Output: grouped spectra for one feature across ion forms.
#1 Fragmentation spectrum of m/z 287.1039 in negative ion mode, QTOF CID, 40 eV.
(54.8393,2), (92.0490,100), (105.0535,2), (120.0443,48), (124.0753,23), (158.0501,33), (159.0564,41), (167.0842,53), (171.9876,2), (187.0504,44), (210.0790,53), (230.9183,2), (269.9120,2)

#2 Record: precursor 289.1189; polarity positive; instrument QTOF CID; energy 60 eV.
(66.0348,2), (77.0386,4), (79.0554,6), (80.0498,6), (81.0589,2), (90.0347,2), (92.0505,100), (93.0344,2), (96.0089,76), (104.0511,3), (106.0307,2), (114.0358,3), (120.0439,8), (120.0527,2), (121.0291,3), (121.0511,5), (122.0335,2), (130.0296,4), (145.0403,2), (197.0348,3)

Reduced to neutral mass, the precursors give 288.1112 from 287.1039 as [M-H]-, 288.1116 from 289.1189 as [M+H]+.
FORMULA	C15H16N2O4
FRAGMENTS	from the [M-H]- precursor, 187.0504 C10H7N2O2-; 159.0564 C9H7N2O-; 124.0753 C7H10NO-; 120.0443 C7H6NO-; 92.0490 C6H6N-
SMILES	CC(C)(C)c1nc(C(=O)Nc2cccc(C(=O)O)c2)co1
